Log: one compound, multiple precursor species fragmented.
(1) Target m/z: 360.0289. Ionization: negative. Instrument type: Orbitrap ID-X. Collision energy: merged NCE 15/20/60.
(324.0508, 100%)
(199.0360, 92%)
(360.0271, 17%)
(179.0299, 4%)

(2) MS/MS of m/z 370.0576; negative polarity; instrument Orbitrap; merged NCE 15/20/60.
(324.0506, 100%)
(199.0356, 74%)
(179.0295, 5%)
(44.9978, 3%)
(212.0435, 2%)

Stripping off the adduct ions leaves 325.0595 from 360.0289 as [M+Cl]-, 325.0594 from 370.0576 as [M+HCOO]-.
{"formula": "C15H11ClF3N3", "fragments": "from the [M+Cl]- precursor, 324.0508 C15H10ClF3N3-", "class": "Organoheterocyclic compounds > Benzimidazoles", "smiles": "Nc1nc2cc(C(F)(F)F)ccc2n1Cc1ccc(Cl)cc1"}
